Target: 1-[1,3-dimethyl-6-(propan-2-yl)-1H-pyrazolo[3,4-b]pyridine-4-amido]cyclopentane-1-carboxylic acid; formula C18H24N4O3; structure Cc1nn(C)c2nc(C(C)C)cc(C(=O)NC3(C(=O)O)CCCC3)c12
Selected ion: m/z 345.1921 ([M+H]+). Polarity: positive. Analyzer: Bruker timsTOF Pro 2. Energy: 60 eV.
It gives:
> 30 %: 146.0802; 174.1036; 188.1189; 189.1251; 217.1086; 271.1923 | 5–30 %: 173.0958; 202.1345; 203.1416; 229.1458; 233.1403; 255.1615
Collision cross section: 188.3
